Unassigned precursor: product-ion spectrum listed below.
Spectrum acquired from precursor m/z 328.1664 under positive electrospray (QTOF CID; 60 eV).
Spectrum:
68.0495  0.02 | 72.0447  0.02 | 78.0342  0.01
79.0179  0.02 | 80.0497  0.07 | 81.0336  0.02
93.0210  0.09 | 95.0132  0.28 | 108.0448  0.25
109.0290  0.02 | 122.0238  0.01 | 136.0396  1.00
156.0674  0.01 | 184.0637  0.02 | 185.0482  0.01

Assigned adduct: [M+H]+. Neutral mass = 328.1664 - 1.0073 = 327.1591 Da.
10 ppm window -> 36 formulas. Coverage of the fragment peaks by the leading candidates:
C11H21N9OS +0.4 ppm, 99%
C18H21N3O3 +2.5 ppm, 100%
C12H22N7O2P +5.7 ppm, 100%
C11H18FN9O2 +7.3 ppm, 100%
Equal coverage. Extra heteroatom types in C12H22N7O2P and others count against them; C18H21N3O3 stands (+2.5 ppm, RDBE 10).
Fragment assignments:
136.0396 C7H6NO2+, loss of C11H16N2O
108.0448 C6H6NO+, loss of C12H16N2O2
93.0210 C5H3NO+, loss of C13H19N2O2
80.0497 C5H6N+, loss of C13H16N2O3
Substructure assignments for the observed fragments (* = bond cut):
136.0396 *C(=O)c1ccc(OC)nc1
108.0448 *c1ccc(OC)nc1
93.0210 *Oc1ccc(*)cn1
80.0497 *c1ccc(*)nc1
Hit: N-[3-(diethylcarbamoyl)phenyl]-6-methoxypyridine-3-carboxamide, C18H21N3O3, CCN(CC)C(=O)c1cccc(NC(=O)c2ccc(OC)nc2)c1
